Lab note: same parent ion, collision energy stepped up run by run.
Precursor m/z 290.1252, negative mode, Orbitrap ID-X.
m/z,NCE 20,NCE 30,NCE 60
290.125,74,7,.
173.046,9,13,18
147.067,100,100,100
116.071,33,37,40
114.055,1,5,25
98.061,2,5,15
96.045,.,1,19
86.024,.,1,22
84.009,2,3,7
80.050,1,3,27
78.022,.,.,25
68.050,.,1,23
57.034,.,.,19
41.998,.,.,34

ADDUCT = [M-H]-
FRAGMENTS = 173.046 C8H5N4O-; 147.067 C7H7N4-; 116.071 C5H10NO2-; 114.055 C5H8NO2-; 98.061 C5H8NO-; 96.045 C5H6NO-; 86.024 C3H4NO2-; 80.050 C5H6N-
FORMULA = C13H17N5O3
SMILES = Cc1nc2ccc(NC(=O)N3CC(O)CC3CO)cn2n1
